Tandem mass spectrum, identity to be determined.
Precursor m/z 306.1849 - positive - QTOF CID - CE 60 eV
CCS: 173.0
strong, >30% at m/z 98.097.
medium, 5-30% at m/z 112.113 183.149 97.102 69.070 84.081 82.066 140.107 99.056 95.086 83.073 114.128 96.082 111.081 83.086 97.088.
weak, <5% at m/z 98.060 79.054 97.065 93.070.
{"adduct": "[M+H]+", "precursor_ion": "C13H28N3O3S+", "formula": "C13H27N3O3S", "smiles": "CC(C)NS(=O)(=O)CCNC(=O)N1CCC(C)C(C)C1"}
